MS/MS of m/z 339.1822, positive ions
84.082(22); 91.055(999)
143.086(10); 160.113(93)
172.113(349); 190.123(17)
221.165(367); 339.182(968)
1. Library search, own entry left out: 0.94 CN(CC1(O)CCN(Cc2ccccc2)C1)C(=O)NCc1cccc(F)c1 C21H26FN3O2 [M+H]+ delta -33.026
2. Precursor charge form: [M+H]+
3. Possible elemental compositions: C12H22N10S (-0.1 ppm), C19H22N4O2 (+1.9 ppm), C14H20F2N8 (-8.8 ppm), C17H32Cl2O2 (-8.9 ppm); 39 CHNOPSFCl formulas within 10 ppm
4. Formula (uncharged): C19H22N4O2
5. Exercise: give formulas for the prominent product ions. 221.165 C13H21N2O+, 172.113 C12H14N+, 91.055 C7H7+
6. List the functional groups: amide; alcohol; tertiary amine; nitrile; benzene ring; pyrrolidine
7. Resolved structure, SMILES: C1N(Cc2ccccc2)CCC1(O)CN(C)C(=O)c1cc(C#N)c[nH]1
8. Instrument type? Bruker timsTOF Pro 2
9. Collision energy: stepped 20/40/60 eV
10. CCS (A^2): 190.5
